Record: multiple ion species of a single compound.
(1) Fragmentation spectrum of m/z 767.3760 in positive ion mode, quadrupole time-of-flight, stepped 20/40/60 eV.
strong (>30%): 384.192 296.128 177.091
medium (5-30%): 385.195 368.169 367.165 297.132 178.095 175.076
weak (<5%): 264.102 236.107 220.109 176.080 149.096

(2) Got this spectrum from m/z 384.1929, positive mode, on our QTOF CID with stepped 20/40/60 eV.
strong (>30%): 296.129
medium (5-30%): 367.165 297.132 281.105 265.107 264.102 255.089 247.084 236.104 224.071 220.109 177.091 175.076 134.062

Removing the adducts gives 383.1844 from 767.3760 as [2M+H]+; 383.1856 from 384.1929 as [M+H]+.
{"formula": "C21H25N3O4", "fragments": "from the [2M+H]+ precursor, 384.192 C21H26N3O4+; 367.165 C21H23N2O4+; 296.128 C18H18NO3+; 177.091 C11H13O2+; 175.076 C11H11O2+", "smiles": "C(N)(=O)CN(C)C(=O)c1cccc(NCc2cc(OC)cc3c2OC(C)C3)c1", "name": "2-[1-(3-{[(5-methoxy-2-methyl-2,3-dihydro-1-benzofuran-7-yl)methyl]amino}phenyl)-N-methylformamido]acetamide"}
